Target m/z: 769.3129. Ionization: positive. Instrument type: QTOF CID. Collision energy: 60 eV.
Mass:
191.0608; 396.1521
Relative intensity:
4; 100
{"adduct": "[2M+Na]+", "formula": "C20H24FN3OS", "smiles": "s1cc(C2CCCN2C(=O)NCC2(c3ccc(F)cc3)CCC2)nc1C"}
